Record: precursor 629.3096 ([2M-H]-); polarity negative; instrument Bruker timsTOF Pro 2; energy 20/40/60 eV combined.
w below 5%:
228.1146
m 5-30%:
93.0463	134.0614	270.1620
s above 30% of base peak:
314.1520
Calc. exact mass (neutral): 315.1583
Which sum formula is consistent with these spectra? C17H21N3O3
Parent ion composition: C34H41N6O6-
Peak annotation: 314.1520 C17H20N3O3-; 270.1620 C16H20N3O-; 134.0614 C8H8NO-; 93.0463 C5H5N2-
Which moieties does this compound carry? carboxylic acid; amide; benzene ring; pyrazole
Annotated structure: Cc1cc(C(=O)O)cc(C(=O)NC(C)c2cnn(C(C)C)c2)c1
Which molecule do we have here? 3-methyl-5-({1-[1-(propan-2-yl)-1H-pyrazol-4-yl]ethyl}carbamoyl)benzoic acid
